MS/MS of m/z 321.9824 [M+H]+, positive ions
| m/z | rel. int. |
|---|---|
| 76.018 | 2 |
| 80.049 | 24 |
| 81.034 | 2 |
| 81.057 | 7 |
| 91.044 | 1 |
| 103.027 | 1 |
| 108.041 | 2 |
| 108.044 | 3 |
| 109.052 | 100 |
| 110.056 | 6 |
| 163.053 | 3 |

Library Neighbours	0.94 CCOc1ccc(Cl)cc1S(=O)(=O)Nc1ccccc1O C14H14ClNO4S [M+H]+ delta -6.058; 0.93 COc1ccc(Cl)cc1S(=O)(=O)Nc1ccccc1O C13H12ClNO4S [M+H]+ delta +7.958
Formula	C12H8BrN3O3
Smiles	Cn1ccc(-c2nc(-c3ccc(Br)o3)no2)cc1=O
Instrument	Bruker timsTOF Pro 2
Collision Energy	60 eV
Ccs	167.5
